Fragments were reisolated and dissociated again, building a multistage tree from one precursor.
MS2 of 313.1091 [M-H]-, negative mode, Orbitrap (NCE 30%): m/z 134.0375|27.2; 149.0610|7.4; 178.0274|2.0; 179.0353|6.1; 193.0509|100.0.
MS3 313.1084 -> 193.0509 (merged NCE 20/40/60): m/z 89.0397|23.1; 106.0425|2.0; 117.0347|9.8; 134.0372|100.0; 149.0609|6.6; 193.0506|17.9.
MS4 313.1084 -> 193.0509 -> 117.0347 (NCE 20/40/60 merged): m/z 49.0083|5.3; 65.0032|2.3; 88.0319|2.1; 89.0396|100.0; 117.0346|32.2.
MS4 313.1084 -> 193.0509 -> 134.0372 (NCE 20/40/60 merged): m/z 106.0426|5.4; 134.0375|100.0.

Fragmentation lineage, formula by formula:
C18H17O5- -(C8H8O)-> C10H9O4- -(C2H4O3)-> C8H5O-
C18H17O5- -(C8H8O)-> C10H9O4- -(C2H3O2)-> C8H6O2-
Composition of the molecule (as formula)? C18H18O5. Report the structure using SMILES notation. COc1cc(C=CC(=O)OCCc2ccc(O)cc2)ccc1O. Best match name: p-Hydroxyphenethyl trans-ferulate. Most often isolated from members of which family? Apiaceae.
